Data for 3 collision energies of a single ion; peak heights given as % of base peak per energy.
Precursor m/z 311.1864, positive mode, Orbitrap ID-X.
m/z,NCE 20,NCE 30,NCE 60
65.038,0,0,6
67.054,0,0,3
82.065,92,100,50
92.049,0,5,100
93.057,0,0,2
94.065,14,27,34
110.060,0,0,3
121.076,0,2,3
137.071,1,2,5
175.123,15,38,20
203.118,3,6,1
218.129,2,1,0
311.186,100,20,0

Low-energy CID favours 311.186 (C18H23N4O+), whereas high-energy CID favours 92.049 (C6H6N+).
So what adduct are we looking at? [M+H]+
List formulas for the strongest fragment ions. 175.123 C11H15N2+; 94.065 C6H8N+; 92.049 C6H6N+; 82.065 C5H8N+
So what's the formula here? C18H22N4O
Structure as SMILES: O=c1ccc(C2CC2)nn1C1CCN(Cc2cccnc2)CC1
